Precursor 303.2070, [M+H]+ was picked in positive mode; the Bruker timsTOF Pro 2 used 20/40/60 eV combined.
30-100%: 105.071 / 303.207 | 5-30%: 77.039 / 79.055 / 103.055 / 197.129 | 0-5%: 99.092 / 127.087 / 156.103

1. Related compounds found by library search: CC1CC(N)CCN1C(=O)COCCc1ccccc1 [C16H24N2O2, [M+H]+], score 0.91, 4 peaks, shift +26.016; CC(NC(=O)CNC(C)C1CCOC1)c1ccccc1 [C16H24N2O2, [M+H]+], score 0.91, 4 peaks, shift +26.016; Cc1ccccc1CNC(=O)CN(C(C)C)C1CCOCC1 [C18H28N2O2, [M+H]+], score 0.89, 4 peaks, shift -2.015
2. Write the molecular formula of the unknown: C18H26N2O2
3. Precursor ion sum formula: C18H27N2O2+
4. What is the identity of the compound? 1-[(2-methylphenyl)methyl]-4-(oxolane-3-carbonyl)-1,4-diazepane
5. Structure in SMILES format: Cc1ccccc1CN1CCCN(C(=O)C2CCOC2)CC1
